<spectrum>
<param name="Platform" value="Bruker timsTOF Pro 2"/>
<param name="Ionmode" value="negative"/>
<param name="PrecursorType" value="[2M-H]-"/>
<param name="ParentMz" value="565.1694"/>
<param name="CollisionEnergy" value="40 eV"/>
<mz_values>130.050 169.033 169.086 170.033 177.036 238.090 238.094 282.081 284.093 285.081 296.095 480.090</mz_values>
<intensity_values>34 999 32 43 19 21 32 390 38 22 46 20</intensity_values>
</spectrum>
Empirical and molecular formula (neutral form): C13H17NO4S. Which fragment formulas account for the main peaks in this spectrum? 282.081 C13H16NO4S-, 169.086 C9H13O3-, 130.050 C5H8NO3-. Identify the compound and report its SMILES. CC(Cc1cccs1)C(=O)N1CCOCC1C(=O)O.
